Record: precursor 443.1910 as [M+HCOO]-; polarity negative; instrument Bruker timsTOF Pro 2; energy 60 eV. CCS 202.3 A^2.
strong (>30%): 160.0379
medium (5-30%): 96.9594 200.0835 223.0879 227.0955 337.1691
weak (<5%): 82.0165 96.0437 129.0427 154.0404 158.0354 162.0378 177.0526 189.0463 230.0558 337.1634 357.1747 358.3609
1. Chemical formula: C19H25F3N4O2
2. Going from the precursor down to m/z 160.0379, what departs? C13H21N3O4
3. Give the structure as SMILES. Cc1ncc(C(F)(F)F)cc1C(=O)N1CCN(C2(C(N)=O)CCCCC2)CC1
